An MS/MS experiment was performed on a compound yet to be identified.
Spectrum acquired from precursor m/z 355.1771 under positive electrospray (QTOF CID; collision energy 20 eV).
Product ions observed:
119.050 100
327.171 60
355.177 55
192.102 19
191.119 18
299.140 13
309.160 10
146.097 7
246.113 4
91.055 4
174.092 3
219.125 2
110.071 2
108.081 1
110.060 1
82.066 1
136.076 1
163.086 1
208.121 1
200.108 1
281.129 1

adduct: [M+H]+
formula: C19H22N4O3
smiles: Cc1ccc(C(=O)NC2CC(C(=O)O)CC2n2cc(C3CC3)nn2)cc1
name: (3S,4R)-3-(4-cyclopropyl-1H-1,2,3-triazol-1-yl)-4-(4-methylbenzamido)cyclopentane-1-carboxylic acid
